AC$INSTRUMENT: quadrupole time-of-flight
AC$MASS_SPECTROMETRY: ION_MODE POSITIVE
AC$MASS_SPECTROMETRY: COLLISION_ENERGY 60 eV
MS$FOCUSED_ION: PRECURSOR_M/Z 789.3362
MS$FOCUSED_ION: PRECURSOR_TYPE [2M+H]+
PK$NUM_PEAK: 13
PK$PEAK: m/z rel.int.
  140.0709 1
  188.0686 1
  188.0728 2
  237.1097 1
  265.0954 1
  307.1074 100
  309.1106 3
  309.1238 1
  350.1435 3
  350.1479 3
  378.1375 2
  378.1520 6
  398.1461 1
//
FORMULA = C21H22N4O4
SMILES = CC(=O)N1CCc2cc(C(=O)Nc3cccc(C(=O)N(C)CC(N)=O)c3)ccc21
